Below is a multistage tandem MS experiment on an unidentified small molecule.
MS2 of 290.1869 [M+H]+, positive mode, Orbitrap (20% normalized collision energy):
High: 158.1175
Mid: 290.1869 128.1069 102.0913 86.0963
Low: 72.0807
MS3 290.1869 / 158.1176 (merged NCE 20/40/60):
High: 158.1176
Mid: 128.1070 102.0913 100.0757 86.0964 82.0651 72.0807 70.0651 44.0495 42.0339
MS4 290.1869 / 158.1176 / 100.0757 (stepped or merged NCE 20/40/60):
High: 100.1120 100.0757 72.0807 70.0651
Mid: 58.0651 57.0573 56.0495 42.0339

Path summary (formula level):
C16H24N3O2+, minus C8H8N2 gives C8H16NO2+, minus C3H6O gives C5H10NO+
Q: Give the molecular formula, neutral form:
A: C16H23N3O2
Q: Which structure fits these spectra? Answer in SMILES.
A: N(Cc1ccc(C#N)cc1)CC1(CO)COCC(C)N1C
